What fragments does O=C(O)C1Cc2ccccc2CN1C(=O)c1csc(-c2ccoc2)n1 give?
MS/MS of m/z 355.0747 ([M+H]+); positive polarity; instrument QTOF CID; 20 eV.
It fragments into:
(130.066 31)
(132.081 291)
(177.996 477)
(179.992 23)
(195.022 32)
(309.070 999)
(311.064 52)
(355.075 382)
